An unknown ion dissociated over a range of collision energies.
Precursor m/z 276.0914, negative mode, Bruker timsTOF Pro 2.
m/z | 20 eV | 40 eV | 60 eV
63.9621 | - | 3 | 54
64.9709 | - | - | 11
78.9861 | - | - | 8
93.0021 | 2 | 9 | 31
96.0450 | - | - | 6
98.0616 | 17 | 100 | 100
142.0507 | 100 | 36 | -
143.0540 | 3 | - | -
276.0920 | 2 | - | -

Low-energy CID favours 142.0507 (C6H8NO3-), whereas high-energy CID favours 98.0616 (C5H8NO-).
Q: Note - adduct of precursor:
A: [M-H]-
Q: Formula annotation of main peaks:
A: 142.0507 C6H8NO3-, 98.0616 C5H8NO-, 93.0021 C2H5O2S-, 64.9709 HO2S-, 63.9621 O2S-
Q: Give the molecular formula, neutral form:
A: C11H19NO5S
Q: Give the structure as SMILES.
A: CCS(=O)(=O)CC(C)N(C)C(=O)C1CC1C(=O)O
